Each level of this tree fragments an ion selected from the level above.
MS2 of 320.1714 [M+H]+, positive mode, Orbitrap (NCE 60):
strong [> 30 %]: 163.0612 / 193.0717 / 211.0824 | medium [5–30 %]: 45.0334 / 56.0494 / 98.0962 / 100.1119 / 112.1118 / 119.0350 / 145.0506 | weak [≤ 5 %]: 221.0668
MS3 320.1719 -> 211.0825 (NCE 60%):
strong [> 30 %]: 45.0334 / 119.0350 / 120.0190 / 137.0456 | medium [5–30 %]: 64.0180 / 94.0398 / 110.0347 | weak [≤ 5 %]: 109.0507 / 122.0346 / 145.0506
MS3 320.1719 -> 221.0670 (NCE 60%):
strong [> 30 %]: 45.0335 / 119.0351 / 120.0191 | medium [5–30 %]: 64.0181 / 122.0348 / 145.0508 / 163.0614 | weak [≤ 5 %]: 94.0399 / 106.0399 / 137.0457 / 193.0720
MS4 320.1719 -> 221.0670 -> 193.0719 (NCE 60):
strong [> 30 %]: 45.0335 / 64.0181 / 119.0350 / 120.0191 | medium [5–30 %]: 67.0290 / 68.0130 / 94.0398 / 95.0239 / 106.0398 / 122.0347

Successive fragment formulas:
C15H22N5O3+ -(C6H13N)-> C9H9N4O3+ -(CO)-> C8H9N4O2+
Q: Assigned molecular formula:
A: C15H21N5O3
Q: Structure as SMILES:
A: CC1CCN(C(=O)Cn2cnc3c(cnn3CCO)c2=O)CC1
